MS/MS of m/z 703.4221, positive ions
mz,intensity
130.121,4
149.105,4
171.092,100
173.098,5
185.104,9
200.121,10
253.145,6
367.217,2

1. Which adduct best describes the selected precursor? [2M+H]+
2. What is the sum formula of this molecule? C20H25N5O
3. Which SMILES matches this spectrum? Cc1nn(-c2ccccc2)cc1CNCC1CCOC1c1cnn(C)c1
4. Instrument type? Bruker timsTOF Pro 2
5. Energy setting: 60 eV
